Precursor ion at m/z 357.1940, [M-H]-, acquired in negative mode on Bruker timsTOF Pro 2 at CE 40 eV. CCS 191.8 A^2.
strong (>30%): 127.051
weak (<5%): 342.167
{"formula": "C19H26N4O3", "precursor_ion": "C19H25N4O3-", "fragments": "127.051 C5H7N2O2-", "rdbe": "9", "groups": "amide; imide; tertiary amine; urea; benzene ring", "smiles": "CN1Cc2ccccc2C(NC(=O)CCCN2C(=O)NC(C)(C)C2=O)C1"}
